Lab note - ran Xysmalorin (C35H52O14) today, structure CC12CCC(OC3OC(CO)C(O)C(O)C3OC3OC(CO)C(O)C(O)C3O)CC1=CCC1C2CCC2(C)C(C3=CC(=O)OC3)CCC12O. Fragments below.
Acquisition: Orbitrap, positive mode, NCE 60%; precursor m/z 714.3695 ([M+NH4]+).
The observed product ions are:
81.070(27)(C6H9+) 85.028(100)(C4H5O2+) 91.054(27)(C7H7+) 97.028(29)(C5H5O2+) 105.070(34)(C8H9+) 125.059(23)(C7H9O2+) 145.101(31)(C11H13+) 159.117(30)(C12H15+)
